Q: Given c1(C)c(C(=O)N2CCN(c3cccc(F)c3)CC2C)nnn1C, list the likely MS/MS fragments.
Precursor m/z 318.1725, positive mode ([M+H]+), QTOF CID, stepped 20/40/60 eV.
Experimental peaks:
95.029   13
96.081   21
98.060   100
112.076   13
122.040   18
124.052   34
150.071   15
164.087   13
167.093   37
176.086   14
181.109   17
191.098   22
219.093   24
261.115   21
318.173   95
CCS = 173.6
